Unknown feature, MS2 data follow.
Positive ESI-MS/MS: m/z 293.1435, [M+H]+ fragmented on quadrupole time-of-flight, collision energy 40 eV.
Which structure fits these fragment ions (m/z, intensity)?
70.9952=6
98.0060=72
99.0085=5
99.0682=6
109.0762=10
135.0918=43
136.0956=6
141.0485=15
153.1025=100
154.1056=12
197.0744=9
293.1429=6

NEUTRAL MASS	292.1358
FRAGMENTS	197.0744 C9H13N2OS+, 153.1025 C8H13N2O+, 141.0485 C6H9N2S+, 135.0918 C8H11N2+, 109.0762 C6H9N2+, 98.0060 C4H4NS+
FORMULA	C14H20N4OS
GROUPS	tertiary amine, morpholine, pyrazole, thiazole
SMILES	Cc1cc(C)n(CC2CN(Cc3cscn3)CCO2)n1
